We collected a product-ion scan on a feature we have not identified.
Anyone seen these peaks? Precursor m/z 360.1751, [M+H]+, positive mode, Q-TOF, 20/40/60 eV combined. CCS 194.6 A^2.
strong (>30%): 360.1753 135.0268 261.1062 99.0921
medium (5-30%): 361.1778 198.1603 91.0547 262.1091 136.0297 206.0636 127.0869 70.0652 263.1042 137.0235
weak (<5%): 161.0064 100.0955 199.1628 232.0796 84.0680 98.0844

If [M+H]+ is correct, the neutral compound is 360.1751 - 1.0073 = 359.1678 Da.
Elemental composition C19H25N3O2S (+3.0 ppm, RDBE 9), picked from 64 formulas within 10 ppm.
Here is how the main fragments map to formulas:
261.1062 C14H17N2OS+, loss of C5H9NO
206.0636 C11H12NOS+, loss of C8H14N2O
198.1603 C10H20N3O+, loss of C9H6OS
135.0268 C8H7S+, loss of C11H19N3O2
127.0869 C6H11N2O+, loss of C13H15NOS
99.0921 C5H11N2+, loss of C14H15NO2S
91.0547 C7H7+, loss of C12H19N3O2S; benzyl/tropylium
Fragment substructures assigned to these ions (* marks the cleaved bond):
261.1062 *CN1CCN(C(=O)C2Cc3ccccc3S2)CC1
198.1603 *N1CCN(CC(=O)N2CCCC2)CC1
135.0268 *C1Cc2ccccc2S1
99.0921 *CN1CCN(*)CC1
The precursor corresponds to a C19H25N3O2S species with structure O=C(CN1CCN(C(=O)C2Cc3ccccc3S2)CC1)N1CCCC1.
